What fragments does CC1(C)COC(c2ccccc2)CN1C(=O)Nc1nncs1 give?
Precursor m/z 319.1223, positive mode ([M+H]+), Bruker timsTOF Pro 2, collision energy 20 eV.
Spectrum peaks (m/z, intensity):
| m/z | rel. int. | ion |
|---|---|---|
| 146.0604 | 999 | C9H8NO+ |
| 120.0811 | 89 | C8H10N+ |
| 128.0496 | 67 | C9H6N+ |
| 192.1389 | 65 | C12H18NO+ |
| 247.0646 | 59 | C11H11N4OS+ |
| 319.1225 | 59 | C15H19N4O2S+ |
| 218.1181 | 28 | C13H16NO2+ |
